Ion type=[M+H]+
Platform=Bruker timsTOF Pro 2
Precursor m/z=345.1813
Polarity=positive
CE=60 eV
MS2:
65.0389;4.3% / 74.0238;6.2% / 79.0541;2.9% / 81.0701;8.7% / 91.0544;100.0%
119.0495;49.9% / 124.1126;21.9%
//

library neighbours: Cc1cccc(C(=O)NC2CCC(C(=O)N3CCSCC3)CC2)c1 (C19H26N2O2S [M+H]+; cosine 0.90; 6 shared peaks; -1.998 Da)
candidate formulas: C19H24N2O4 (+1.2 ppm), C16H25FN2O5 (-2.1 ppm), C15H28F3O3P (+3.5 ppm), C14H24F4N2O3 (+5.0 ppm), C12H29N2O7P (+8.1 ppm); 51 CHNOPSFCl formulas within 10 ppm
formula: C19H24N2O4
smiles: Cc1ccccc1C(=O)NCC(=O)N1C(C(=O)O)CC2CCCCC21
name: 1-{2-[(2-methylphenyl)formamido]acetyl}-octahydro-1H-indole-2-carboxylic acid
